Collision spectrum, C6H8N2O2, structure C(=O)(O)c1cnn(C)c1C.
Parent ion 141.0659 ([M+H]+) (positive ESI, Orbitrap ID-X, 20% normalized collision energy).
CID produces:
# s [> 30 %]
141.065 [C6H9N2O2+] 97.076 [C5H9N2+]
# m [5–30 %]
56.049
# w [≤ 5 %]
123.055 [C6H7N2O+] 70.065
